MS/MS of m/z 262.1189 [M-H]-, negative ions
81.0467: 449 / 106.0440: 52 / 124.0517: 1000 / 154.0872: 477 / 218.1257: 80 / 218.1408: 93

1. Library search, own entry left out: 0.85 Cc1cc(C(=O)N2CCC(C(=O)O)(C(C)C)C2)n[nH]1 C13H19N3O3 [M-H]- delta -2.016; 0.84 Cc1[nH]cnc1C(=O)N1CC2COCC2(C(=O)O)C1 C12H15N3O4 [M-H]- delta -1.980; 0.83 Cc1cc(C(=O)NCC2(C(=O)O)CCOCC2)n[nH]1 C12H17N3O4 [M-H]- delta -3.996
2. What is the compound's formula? C13H17N3O3
3. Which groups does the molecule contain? carboxylic acid; amide; pyrrolidine; imidazole
4. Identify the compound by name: rac-(3aR,6aS)-1-(2-methyl-1H-imidazole-4-carbonyl)-octahydrocyclopenta[b]pyrrole-3a-carboxylic acid
5. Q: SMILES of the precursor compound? C1CC2(C(=O)O)CCCC2N1C(=O)c1c[nH]c(C)n1
6. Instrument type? Bruker timsTOF Pro 2
7. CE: 40 eV
8. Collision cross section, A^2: 160.5
